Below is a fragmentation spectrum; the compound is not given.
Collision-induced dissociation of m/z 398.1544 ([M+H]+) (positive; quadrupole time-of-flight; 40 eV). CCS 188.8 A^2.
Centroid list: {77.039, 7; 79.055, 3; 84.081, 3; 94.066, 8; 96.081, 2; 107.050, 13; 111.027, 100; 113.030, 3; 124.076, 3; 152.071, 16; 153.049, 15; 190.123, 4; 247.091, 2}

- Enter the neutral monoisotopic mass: 397.1460
- Identify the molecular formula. C21H23N3O3S
- What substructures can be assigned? amide, benzene ring, piperidine, thiophene
- Elucidated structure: Cc1ccc(Cc2noc(C3CCCN(C(=O)COc4ccccc4)C3)n2)s1
- What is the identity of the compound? 1-(3-{3-[(5-methylthiophen-2-yl)methyl]-1,2,4-oxadiazol-5-yl}piperidin-1-yl)-2-phenoxyethan-1-one
